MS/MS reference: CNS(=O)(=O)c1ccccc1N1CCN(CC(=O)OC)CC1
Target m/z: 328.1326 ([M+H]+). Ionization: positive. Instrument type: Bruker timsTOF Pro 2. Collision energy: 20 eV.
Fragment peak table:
+++ (>30%): 178.033 [C9H8NOS+] 279.080 [C13H15N2O3S+] 297.091 [C13H17N2O4S+] 328.133 [C14H22N3O4S+]
++ (5-30%): 116.071 [C5H10NO2+] 144.066 150.037 [C8H8NS+] 224.062 [C10H12N2O2S+] 231.113 [C13H15N2O2+] 251.085 [C12H15N2O2S+] 261.070 262.077
CCS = 169.5
